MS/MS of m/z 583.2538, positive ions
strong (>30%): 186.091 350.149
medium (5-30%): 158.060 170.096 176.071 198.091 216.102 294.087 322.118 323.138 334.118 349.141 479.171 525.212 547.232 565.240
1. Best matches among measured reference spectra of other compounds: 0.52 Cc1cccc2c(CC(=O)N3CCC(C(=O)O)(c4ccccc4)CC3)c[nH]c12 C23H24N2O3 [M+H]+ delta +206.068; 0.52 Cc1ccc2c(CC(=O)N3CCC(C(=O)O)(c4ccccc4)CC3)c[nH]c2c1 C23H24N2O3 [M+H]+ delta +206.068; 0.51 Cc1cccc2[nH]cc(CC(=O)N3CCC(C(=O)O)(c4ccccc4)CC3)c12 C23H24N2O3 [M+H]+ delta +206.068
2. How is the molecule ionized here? [M+H]+
3. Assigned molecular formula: C33H34N4O6
4. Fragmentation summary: 350.149 C20H20N3O3+, 334.118 C19H16N3O3+, 186.091 C12H12NO+
5. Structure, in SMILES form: COC1C2(O)C(=O)N3C=CC(C)(C)c4[nH]c5ccccc5c4C=C3C(=O)N2C23C(CO)C(C)(C)N2c2ccccc2C13O
6. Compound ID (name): Okaramine D
7. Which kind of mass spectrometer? Orbitrap ID-X
8. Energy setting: NCE 30%
